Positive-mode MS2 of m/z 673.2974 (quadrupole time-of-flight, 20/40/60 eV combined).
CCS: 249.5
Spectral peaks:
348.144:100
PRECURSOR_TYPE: [2M+Na]+
Elemental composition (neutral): C17H19N5O2
Report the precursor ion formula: C34H38N10NaO4+
